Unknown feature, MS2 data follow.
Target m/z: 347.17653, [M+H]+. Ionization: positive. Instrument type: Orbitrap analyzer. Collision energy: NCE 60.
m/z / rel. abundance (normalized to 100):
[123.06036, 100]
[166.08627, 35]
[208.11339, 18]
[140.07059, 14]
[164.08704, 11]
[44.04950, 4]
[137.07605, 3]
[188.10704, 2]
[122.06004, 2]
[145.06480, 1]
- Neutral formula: C19H23FN2O3
- Best-matching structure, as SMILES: COc1cc(C)n(CCNC(=O)CCc2ccc(F)c(C)c2)c(=O)c1
